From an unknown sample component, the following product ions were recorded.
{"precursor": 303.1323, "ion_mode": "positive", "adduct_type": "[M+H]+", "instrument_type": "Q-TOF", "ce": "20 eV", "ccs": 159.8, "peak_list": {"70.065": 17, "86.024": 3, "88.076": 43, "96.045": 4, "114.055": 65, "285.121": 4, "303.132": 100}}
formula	C14H17F3N2O2
groups	alcohol, urea, benzene ring, pyrrolidine, trifluoromethyl
smiles	O=C(NC(Cc1ccccc1)C(F)(F)F)N1CCC(O)C1
